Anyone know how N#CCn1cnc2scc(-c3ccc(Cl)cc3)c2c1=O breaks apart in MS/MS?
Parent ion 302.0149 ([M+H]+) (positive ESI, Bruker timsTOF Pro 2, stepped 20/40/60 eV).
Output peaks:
149.0160 (13), 172.0221 (15), 173.0295 (14), 174.0119 (20, C8H4N3S+), 183.0144 (13), 201.0241 (36), 219.9929 (16), 244.9942 (37, C12H6ClN2S+), 275.0044 (26, C13H8ClN2OS+), 302.0153 (100, C14H9ClN3OS+)
Ion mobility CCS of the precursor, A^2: 165.6
